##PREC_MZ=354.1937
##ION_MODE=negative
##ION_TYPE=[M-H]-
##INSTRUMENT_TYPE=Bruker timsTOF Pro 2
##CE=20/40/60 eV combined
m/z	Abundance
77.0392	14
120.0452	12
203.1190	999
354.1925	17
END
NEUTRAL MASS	355.2008
FORMULA	C19H25N5O2
FRAGMENTS	203.1190 C12H15N2O-
SMILES	c1c(NC(=O)N2CCC(NC(=O)c3ccccc3)CC2)cnn1C(C)C
